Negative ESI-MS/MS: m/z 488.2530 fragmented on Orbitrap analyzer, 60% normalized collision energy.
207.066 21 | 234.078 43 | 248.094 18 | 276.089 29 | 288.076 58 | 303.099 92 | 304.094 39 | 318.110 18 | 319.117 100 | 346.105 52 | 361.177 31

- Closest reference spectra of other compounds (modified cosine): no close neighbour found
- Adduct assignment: [M-H]-
- Which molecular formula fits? C25H31N9O2
- Main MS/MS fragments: 361.177 C20H21N6O-; 346.105 C17H12N7O2-; 318.110 C16H12N7O-; 303.099 C16H11N6O-; 276.089 C15H10N5O-; 248.094 C14H10N5-; 234.078 C13H8N5-
- Resolved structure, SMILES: COc1nn(C)cc1Nc1nccc(-c2c[nH]c3c(NC(=O)C(C)N4CCN(C)CC4)cccc23)n1
- What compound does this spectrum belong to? golidocitinib
